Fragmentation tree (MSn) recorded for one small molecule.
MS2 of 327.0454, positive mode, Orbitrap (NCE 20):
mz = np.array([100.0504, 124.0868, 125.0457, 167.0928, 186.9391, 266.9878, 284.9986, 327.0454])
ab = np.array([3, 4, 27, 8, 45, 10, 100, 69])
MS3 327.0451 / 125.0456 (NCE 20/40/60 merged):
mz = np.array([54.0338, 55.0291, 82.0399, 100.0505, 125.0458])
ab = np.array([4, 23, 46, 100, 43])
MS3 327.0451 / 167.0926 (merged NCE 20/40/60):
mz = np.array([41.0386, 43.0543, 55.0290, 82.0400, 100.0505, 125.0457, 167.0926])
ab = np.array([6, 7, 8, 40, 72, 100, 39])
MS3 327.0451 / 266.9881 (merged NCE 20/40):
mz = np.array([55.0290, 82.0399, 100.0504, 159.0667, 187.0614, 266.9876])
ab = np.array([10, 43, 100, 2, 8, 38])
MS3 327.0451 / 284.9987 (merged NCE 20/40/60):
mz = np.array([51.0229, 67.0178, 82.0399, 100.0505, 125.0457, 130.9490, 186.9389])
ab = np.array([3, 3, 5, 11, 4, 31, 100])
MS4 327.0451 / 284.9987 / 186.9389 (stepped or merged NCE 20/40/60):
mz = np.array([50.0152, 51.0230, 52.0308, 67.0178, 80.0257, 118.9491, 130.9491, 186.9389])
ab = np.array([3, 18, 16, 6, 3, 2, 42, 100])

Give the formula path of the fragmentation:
C12H16BrN4O2+, minus C8H11BrO gives C4H5N4O+
C12H16BrN4O2+, minus C5H5BrO gives C7H11N4O+
C12H16BrN4O2+, minus C3H8O gives C9H8BrN4O+
C12H16BrN4O2+, minus C3H6 gives C9H10BrN4O2+, minus C3H6N4 gives C6H4BrO2+
- Which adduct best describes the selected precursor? [M+H]+
- Top-ranked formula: C12H15BrN4O2
- Top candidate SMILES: Cc1cc(Br)oc1C(=O)NCc1nncn1C(C)C
